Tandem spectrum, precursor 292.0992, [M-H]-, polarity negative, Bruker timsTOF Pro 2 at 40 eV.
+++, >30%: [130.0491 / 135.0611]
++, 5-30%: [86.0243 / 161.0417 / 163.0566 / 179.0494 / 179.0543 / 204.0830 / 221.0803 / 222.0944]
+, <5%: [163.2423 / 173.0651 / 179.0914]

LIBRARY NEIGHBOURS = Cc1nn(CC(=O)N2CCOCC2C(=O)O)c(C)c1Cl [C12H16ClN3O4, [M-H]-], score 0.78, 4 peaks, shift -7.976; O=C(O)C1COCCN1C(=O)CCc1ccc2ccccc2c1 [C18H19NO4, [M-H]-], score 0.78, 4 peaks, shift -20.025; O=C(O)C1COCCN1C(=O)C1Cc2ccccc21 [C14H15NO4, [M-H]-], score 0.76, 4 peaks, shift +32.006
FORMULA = C15H16FNO4
SMILES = O=C(O)C1CN(C(=O)C2CC2c2cccc(F)c2)CCO1
